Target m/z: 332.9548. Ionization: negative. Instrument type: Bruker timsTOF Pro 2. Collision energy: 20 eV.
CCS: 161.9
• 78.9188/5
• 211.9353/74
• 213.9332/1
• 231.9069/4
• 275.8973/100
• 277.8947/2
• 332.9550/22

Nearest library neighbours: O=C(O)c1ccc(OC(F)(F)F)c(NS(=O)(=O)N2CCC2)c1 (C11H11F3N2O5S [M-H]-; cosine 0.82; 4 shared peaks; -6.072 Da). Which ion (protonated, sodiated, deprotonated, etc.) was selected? [M-H]-. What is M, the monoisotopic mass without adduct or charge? 333.9623. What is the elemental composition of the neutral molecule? C10H11BrN2O4S. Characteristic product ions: 78.9188 = bromide. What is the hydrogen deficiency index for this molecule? 6. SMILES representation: O=C(O)c1cc(Br)cc(NS(=O)(=O)N2CCC2)c1.
